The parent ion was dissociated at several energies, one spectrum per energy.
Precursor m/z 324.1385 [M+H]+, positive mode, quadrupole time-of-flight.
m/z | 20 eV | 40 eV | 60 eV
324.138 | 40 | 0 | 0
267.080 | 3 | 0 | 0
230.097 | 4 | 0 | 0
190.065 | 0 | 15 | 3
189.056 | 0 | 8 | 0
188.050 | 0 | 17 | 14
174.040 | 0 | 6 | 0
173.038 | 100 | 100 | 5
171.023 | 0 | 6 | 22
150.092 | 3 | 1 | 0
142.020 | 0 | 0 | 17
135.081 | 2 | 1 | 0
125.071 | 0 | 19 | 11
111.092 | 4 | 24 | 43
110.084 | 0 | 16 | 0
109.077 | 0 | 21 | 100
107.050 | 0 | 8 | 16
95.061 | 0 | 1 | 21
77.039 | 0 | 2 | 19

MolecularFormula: C15H21N3O3S. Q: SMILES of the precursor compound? Cc1nn(C)c(C)c1S(=O)(=O)NC(C)COc1ccccc1.
